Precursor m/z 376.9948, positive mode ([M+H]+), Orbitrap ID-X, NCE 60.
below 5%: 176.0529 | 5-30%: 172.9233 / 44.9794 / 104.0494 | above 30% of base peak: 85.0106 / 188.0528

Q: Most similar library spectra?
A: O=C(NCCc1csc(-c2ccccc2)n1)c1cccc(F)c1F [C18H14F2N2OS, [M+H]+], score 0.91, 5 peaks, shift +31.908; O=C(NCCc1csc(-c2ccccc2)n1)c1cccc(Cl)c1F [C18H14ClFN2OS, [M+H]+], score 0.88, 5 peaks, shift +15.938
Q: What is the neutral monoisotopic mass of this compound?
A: 375.9881
Q: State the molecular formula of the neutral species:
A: C16H13BrN2O2S
Q: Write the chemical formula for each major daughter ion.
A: 188.0528 C11H10NS+; 172.9233 C5H2BrO2+
Q: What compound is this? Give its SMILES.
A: O=C(NCCc1csc(-c2ccccc2)n1)c1ccc(Br)o1
